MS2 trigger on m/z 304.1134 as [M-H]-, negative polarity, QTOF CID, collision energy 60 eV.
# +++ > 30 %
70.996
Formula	C15H19N3O2S
Smiles	CCCOc1cc(C)ccc1CNC(=O)c1snnc1C
